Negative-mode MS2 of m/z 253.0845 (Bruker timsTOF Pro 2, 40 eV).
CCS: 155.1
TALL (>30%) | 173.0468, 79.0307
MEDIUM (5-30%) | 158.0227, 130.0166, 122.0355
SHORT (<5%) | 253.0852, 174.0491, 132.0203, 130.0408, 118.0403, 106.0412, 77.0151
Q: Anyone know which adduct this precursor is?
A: [M-H]-
Q: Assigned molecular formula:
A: C12H10N6O
Q: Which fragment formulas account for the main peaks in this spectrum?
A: 173.0468 C8H5N4O-, 158.0227 C7H2N4O-, 122.0355 C5H4N3O-, 79.0307 C4H3N2-, 77.0151 C4HN2-
Q: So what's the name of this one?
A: N-{2-methyl-[1,2,4]triazolo[1,5-a]pyridin-6-yl}pyrimidine-5-carboxamide
Q: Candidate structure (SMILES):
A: Cc1nc2ccc(NC(=O)c3cncnc3)cn2n1
